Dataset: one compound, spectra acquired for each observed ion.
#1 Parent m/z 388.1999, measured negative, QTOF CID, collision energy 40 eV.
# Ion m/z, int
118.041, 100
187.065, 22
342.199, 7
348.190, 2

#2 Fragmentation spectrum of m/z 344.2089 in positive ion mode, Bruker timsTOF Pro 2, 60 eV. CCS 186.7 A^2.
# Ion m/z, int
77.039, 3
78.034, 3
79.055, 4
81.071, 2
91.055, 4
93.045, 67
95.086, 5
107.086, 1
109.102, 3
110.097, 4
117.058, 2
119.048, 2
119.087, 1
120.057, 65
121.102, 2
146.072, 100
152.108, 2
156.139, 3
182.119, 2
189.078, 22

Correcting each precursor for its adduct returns 343.2017 from 388.1999 as [M+HCOO]-; 343.2016 from 344.2089 as [M+H]+.
FORMULA	C18H25N5O2
FRAGMENTS	from the [M+H]+ precursor, 189.078 C9H9N4O+; 146.072 C8H8N3+; 120.057 C6H6N3+; 95.086 C7H11+; 93.045 C5H5N2+
SMILES	O1CCC(C2CCN(C(=O)NC(C)c3nnc4ccccn34)C2)CC1
